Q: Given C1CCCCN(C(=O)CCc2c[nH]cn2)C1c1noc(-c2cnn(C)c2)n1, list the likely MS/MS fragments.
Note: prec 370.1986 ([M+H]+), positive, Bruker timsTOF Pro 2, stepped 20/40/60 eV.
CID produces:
370.199:100 248.151:58 123.056:52 109.040:3 98.097:76 95.061:19 81.045:33
